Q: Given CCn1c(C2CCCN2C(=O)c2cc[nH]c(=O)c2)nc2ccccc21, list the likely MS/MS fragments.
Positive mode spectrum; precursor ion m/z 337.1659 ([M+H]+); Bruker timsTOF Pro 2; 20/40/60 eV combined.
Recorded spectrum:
strong (>30%): 199.124 [C13H15N2+] 337.167 [C19H21N4O2+]
medium (5-30%): 94.029 [C5H4NO+] 122.024 [C6H4NO2+] 147.093 [C9H11N2+] 156.069 [C10H8N2+] 169.077 [C11H9N2+] 171.093 [C11H11N2+] 184.100 [C12H12N2+]
weak (<5%): 119.061 [C7H7N2+] 131.061 [C8H7N2+] 132.069 [C8H8N2+] 183.092 [C12H11N2+] 268.109
